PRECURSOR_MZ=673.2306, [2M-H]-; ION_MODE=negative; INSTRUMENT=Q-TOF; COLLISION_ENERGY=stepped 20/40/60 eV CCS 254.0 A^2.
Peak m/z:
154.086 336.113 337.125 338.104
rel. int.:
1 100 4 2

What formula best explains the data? C16H20ClN3O3
